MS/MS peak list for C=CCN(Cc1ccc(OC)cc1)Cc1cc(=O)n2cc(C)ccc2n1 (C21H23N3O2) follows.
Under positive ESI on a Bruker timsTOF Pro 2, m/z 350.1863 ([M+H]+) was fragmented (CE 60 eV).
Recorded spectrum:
[77.0398, 0.11](C6H5+) [78.0471, 0.08](C6H6+) [91.0552, 0.12](C7H7+) [106.0423, 0.03] [121.0655, 1.00](C8H9O+)
